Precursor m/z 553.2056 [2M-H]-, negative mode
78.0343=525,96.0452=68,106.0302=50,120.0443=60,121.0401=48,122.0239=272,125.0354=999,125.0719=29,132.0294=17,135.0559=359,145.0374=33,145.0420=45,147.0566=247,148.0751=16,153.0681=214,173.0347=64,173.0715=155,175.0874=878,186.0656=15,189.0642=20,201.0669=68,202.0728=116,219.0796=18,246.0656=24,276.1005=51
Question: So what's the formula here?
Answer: C13H15N3O4
Question: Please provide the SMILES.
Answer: CNC(=O)C1CCCN1C(=O)c1ccc(C(=O)O)nc1
Question: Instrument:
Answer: Bruker timsTOF Pro 2
Question: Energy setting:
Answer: 60 eV
Question: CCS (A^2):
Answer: 229.7
